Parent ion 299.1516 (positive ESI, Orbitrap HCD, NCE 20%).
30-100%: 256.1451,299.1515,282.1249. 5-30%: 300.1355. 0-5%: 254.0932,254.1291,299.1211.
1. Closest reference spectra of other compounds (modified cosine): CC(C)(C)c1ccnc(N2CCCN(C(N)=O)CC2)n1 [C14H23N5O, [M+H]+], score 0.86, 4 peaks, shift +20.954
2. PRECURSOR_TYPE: [M+H]+
3. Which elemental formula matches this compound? C16H18N4O2
4. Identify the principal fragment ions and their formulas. 282.1249 C16H16N3O2+; 256.1451 C15H18N3O+; 254.0932 C14H12N3O2+
5. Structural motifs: methoxy; urea; pyridine
6. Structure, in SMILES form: COCc1cncc(-c2cnc3c(c2)CCCN3C(N)=O)c1
